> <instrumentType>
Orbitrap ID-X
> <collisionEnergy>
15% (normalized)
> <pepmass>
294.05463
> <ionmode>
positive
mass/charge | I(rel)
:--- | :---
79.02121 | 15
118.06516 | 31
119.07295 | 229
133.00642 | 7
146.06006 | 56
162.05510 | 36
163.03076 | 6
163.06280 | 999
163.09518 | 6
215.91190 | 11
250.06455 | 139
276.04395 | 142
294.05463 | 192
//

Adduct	[M+H]+
Candidate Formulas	C12H11N3O4S (+1.1 ppm), C15H8ClN5 (+1.8 ppm), C6H17Cl2N5O2S (-2.2 ppm); 31 CHNOPSFCl formulas within 5 ppm
Formula	C12H11N3O4S
Fragments	276.04395 C12H10N3O3S+; 163.06280 C9H9NO2+; 119.07295 C8H9N+
Neutral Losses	H2O (water) to 276.04395
Groups	carboxylic acid; aniline nitrogen; sulfonamide; benzene ring; imidazole
Smiles	c1ncc(S(=O)(=O)N2CCc3cc(C(=O)O)ccc32)[nH]1
